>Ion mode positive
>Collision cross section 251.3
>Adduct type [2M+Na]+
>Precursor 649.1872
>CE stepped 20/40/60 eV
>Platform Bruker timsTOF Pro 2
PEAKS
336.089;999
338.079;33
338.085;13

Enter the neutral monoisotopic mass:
313.0984
MolecularFormula:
C14H19NO5S
